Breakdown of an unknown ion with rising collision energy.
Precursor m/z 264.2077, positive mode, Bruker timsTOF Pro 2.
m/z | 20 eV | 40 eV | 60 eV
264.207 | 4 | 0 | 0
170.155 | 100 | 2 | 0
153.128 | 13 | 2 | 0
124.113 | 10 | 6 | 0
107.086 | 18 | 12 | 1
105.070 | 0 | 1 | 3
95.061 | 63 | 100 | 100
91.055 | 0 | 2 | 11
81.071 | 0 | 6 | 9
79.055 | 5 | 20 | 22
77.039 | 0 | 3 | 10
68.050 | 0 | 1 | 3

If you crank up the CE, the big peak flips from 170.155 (C10H20NO+) to 95.061 (C5H7N2+).
Adduct: [M+H]+
Fragments: 170.155 C10H20NO+, 153.128 C10H17O+, 107.086 C8H11+, 95.061 C5H7N2+, 91.055 C7H7+, 79.055 C6H7+, 77.039 C6H5+
Formula: C15H25N3O
Name: 3-ethoxy-N-[(3-methyl-1H-pyrazol-4-yl)methyl]spiro[3.4]octan-1-amine
Smiles: CCOC1CC(NCc2c[nH]nc2C)C12CCCC2
